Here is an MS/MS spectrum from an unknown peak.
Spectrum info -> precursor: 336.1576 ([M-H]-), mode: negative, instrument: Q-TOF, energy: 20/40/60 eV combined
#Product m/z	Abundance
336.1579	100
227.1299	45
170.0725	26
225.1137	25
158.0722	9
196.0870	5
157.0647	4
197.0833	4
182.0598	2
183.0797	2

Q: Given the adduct [M-H]-, what is the neutral mass? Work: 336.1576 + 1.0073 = 337.1649 Da.
Mass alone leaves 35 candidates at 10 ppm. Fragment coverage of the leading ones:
C17H19N7O -0.7 ppm, 100%
C14H20FN7O2 -4.1 ppm, 100%
C16H23F4NO2 -4.8 ppm, 100%
C15H24N5O2P -5.6 ppm, 100%
Fragment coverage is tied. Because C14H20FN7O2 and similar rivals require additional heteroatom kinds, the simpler C17H19N7O is chosen (-0.7 ppm; RDBE 12).
Product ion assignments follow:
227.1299 C13H15N4-, loss of C4H3N3O
225.1137 C13H13N4-, loss of C4H5N3O
197.0833 C11H9N4-, loss of C6H9N3O
196.0870 C12H10N3-, loss of C5H8N4O
170.0725 C10H8N3-, loss of C7H10N4O
158.0722 C9H8N3-, loss of C8H10N4O
Each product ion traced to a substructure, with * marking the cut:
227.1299 *N1CCCC(c2nc(-c3ccccc3)n[nH]2)C1
225.1137 *N1CCCC(c2nc(-c3ccccc3)n[nH]2)C1
158.0722 *C(*)c1nc(-c2ccccc2)n[nH]1
Matched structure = 1-(1-methyl-1H-1,2,3-triazole-5-carbonyl)-3-(3-phenyl-1H-1,2,4-triazol-5-yl)piperidine, C17H19N7O, Cn1nncc1C(=O)N1CCCC(c2nc(-c3ccccc3)n[nH]2)C1
